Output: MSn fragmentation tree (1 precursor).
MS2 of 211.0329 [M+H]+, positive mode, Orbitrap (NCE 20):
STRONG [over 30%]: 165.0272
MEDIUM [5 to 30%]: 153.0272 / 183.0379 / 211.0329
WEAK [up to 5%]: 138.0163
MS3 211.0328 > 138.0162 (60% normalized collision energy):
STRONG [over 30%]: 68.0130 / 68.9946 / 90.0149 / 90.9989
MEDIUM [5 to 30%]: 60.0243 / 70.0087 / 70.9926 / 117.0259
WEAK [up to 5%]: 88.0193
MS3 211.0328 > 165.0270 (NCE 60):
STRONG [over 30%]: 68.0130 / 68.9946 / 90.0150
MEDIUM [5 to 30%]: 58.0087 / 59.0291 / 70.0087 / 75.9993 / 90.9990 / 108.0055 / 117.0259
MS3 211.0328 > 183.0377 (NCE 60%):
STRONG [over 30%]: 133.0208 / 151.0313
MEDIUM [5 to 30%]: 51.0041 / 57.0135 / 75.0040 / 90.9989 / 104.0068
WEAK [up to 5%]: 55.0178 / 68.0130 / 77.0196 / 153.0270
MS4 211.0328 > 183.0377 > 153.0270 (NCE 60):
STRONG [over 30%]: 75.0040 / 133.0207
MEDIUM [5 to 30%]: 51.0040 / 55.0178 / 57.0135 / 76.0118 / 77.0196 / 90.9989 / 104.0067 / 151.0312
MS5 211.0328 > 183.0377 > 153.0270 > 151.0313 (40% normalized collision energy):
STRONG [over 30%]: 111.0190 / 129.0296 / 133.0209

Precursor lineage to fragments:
C6H6F3N2O3+ -(C2H3NO2)-> C4H3F3NO+
C6H6F3N2O3+ -(CH2O2)-> C5H4F3N2O+
C6H6F3N2O3+ -(CO)-> C5H6F3N2O2+ -(CH2O)-> C4H4F3N2O+
Assigned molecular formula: C6H5F3N2O3. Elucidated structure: C1C(=O)N(CC(=O)O)N=C1C(F)(F)F.
